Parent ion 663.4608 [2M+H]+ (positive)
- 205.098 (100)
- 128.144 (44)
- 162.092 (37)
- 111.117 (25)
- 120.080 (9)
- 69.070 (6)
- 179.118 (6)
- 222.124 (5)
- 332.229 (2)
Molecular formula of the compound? C19H29N3O2. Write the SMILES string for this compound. CC(=O)Nc1ccc(CCNC(=O)NC2CC(C)CC(C)C2)cc1. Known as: N-[4-(2-{[(3,5-dimethylcyclohexyl)carbamoyl]amino}ethyl)phenyl]acetamide. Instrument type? Bruker timsTOF Pro 2. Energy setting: 60 eV. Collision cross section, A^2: 261.6.
